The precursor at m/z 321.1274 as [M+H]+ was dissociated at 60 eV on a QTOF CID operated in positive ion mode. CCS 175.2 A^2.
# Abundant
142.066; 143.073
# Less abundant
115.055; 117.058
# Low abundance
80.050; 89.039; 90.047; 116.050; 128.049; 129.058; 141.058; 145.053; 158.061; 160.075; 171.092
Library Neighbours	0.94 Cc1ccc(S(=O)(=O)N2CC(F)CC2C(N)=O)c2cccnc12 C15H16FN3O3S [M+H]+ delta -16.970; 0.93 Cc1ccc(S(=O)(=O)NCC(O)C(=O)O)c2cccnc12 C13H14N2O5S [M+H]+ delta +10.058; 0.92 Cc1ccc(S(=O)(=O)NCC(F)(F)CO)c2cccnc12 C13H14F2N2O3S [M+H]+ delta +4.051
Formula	C16H20N2O3S
Precursor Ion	C16H21N2O3S+
Smiles	c1(C)ccc(S(=O)(=O)N2CC(C)C(CO)C2)c2cccnc12
Name	[(3S,4S)-4-methyl-1-[(8-methylquinolin-5-yl)sulfonyl]pyrrolidin-3-yl]methanol
